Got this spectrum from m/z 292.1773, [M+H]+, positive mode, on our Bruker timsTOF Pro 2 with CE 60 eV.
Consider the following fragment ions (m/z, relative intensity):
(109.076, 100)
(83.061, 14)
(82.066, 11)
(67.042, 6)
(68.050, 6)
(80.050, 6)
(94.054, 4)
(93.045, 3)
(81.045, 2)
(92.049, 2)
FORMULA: C14H21N5O2
SMILES: C(=O)(NC(C)c1ccn(C)n1)N1CC(=O)N(CC2CC2)C1
